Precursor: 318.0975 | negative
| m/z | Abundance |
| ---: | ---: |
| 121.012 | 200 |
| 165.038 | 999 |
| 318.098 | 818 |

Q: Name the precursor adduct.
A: [M-H]-
Q: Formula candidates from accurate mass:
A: C17H18FNO2S (+1.7 ppm), C9H14FN7O5 (+2.3 ppm), C12H14ClN9 (-4.1 ppm), C10H22ClNO8 (+4.3 ppm); 24 CHNOPSFCl formulas within 5 ppm
Q: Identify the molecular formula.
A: C17H18FNO2S
Q: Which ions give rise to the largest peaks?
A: 165.038 C9H9OS-; 121.012 C7H5S-
Q: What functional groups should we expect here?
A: amide, benzene ring, thiophene, aryl fluoride
Q: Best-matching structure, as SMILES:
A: O=C(NCc1ccc(F)cc1)C1(c2cccs2)CCOCC1
Q: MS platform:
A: Orbitrap ID-X
Q: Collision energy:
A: NCE 20%
